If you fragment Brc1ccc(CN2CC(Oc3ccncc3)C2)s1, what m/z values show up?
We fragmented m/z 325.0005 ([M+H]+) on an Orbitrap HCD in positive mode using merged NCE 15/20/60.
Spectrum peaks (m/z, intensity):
#Ion m/z	INTENSITY
96.0025	18
174.9211	100
229.9632	23
269.9582	14
325.0000	6
